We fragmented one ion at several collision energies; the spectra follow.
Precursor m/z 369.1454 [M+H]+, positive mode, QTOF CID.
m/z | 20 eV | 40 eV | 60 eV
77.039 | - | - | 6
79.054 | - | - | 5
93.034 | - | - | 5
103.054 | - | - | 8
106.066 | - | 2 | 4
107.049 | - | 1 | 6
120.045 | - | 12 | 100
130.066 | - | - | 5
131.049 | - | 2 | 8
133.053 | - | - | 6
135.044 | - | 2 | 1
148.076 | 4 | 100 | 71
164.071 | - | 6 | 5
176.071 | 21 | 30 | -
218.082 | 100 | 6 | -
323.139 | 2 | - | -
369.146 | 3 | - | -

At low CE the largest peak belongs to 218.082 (C12H12NO3+); by high CE, 120.045 (C7H6NO+) is largest.
1. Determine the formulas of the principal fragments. 218.082 C12H12NO3+; 176.071 C10H10NO2+; 148.076 C9H10NO+; 120.045 C7H6NO+
2. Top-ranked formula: C20H20N2O5
3. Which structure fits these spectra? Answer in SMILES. CC1Oc2ccccc2N(CCC(=O)NC(C(=O)O)c2ccccc2)C1=O
